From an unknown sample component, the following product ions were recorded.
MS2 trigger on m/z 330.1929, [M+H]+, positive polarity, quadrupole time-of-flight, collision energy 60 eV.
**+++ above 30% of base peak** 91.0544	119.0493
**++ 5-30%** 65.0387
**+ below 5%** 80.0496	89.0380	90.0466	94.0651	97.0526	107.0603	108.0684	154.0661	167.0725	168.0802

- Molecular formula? C17H23N5O2
- Please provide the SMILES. COC1CN(Cc2cccc(C(=O)N(C)C)c2)CC1c1c[nH]nn1
